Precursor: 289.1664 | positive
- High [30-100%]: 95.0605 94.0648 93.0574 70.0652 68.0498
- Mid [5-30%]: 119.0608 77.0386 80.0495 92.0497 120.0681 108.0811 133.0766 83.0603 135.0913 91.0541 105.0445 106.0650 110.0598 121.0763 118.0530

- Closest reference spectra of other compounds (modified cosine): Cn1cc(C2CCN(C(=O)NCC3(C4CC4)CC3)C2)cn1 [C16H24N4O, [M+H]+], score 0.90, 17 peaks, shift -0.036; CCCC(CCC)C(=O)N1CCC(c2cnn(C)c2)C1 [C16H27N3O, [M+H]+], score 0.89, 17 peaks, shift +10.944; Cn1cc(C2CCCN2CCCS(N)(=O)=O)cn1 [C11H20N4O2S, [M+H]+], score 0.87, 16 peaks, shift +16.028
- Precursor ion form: [M+H]+
- Exact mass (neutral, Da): 288.1586
- Candidate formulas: C15H20N4O2 (+1.7 ppm), C12H24ClF3N2 (+3.9 ppm), C9H22F2N4O4 (-6.2 ppm); 15 CHNOPSFCl formulas within 10 ppm
- Give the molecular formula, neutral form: C15H20N4O2
- PRECURSOR_FORMULA: C15H21N4O2+
- Annotate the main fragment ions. 119.0608 C7H7N2+, 95.0605 C5H7N2+, 94.0648 C6H8N+, 93.0574 C6H7N+, 92.0497 C6H6N+, 80.0495 C5H6N+, 70.0652 C4H8N+, 68.0498 C4H6N+
- Which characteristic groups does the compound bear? amide, pyrrolidine, pyrazole
- Structure, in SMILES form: n1cc(C2CCCN2C(=O)Cc2c(C)noc2C)cn1C
- Name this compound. 2-(3,5-dimethyl-1,2-oxazol-4-yl)-1-[2-(1-methyl-1H-pyrazol-4-yl)pyrrolidin-1-yl]ethan-1-one
- Instrument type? Bruker timsTOF Pro 2
- Collision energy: 60 eV
- Collision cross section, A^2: 166.3
